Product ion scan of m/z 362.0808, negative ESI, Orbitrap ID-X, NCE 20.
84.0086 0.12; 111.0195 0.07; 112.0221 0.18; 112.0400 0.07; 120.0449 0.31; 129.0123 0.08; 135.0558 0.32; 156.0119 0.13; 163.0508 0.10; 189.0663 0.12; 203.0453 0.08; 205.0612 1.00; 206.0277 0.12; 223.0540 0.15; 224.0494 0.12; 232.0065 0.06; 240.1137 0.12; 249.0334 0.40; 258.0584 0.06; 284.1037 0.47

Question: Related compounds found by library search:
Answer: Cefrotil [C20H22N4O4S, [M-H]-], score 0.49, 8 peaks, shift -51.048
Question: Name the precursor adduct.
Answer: [M-H]-
Question: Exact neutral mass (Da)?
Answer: 363.0889
Question: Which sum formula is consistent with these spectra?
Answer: C16H17N3O5S
Question: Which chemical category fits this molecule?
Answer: Lactams / Beta lactams
Question: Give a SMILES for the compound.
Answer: CC1=C(C(=O)O)N2C(=O)C(NC(=O)C(N)c3ccc(O)cc3)C2SC1
Question: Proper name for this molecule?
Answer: cefadroxil
